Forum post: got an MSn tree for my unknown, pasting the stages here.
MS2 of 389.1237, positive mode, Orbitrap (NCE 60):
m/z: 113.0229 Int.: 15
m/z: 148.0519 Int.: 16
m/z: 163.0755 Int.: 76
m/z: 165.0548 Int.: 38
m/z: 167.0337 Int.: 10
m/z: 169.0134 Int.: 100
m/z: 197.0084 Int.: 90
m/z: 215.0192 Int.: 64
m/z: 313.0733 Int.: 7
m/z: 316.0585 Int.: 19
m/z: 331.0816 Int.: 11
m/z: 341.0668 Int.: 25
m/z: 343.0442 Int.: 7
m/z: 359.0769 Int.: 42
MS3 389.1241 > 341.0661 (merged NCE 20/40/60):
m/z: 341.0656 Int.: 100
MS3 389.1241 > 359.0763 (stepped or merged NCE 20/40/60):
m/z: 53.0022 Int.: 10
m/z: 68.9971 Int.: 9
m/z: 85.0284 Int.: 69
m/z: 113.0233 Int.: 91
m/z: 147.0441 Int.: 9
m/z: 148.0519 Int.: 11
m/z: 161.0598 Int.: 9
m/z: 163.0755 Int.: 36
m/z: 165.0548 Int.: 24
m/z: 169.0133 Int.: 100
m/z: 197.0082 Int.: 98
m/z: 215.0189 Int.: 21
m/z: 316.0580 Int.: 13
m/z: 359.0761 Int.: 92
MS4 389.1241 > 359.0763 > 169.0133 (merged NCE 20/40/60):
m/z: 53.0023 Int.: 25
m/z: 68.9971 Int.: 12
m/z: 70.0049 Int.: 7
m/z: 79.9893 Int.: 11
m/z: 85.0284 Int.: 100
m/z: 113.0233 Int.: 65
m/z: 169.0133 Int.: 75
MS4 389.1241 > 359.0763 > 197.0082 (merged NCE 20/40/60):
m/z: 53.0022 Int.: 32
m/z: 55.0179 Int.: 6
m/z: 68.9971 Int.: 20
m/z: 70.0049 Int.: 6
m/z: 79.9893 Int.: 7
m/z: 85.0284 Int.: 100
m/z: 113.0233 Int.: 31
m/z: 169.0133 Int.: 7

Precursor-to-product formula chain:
C20H21O8+ -(C2H8O)-> C18H13O7+
C20H21O8+ -(C2H6)-> C18H15O8+
{"adduct": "[M+H]+", "formula": "C20H20O8", "class": "Phenylpropanoids and polyketides > Flavonoids > O-methylated flavonoids", "np_class": "Shikimates and Phenylpropanoids / Flavonoids / Flavones", "smiles": "COc1ccc(-c2cc(=O)c3c(O)c(OC)c(OC)c(OC)c3o2)cc1OC", "name": "Demethylnobiletin"}
